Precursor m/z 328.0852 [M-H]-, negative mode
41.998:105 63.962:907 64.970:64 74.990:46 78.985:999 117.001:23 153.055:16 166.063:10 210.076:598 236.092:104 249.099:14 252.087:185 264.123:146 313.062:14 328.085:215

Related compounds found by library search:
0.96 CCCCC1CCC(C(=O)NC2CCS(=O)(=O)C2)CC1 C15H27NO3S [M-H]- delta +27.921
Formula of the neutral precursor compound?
C14H19NO6S
Fragment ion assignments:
264.123 C14H18NO4-, 210.076 C10H12NO4-, 78.985 CH3O2S-, 63.962 O2S-, 41.998 CNO-
Is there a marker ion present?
41.998 = cyanate
What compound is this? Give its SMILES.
COc1cc(C(=O)NC2CCS(=O)(=O)C2)cc(OC)c1OC
MS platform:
Orbitrap ID-X
Which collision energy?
30% (normalized)
